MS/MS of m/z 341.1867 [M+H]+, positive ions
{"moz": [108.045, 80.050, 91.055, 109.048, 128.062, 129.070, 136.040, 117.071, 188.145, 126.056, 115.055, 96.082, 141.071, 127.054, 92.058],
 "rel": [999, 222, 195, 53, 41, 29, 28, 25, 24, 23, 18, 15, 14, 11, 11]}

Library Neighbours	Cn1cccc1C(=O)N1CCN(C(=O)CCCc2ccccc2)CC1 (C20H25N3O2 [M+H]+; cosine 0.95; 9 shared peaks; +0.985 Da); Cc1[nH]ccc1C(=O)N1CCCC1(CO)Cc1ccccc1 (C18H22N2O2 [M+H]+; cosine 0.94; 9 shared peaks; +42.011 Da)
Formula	C20H24N2O3
Precursor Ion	C20H25N2O3+
Fragments	108.045 C6H6NO+, 91.055 C7H7+, 80.050 C5H6N+
Groups	amide, alcohol, benzene ring, pyridine, piperidine
Name	6-[4-benzyl-4-(hydroxymethyl)piperidine-1-carbonyl]-4-methylpyridin-2-ol
Smiles	Cc1cc(O)nc(C(=O)N2CCC(CO)(Cc3ccccc3)CC2)c1
Instrument	Bruker timsTOF Pro 2
Collision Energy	60 eV
Ccs	182.7
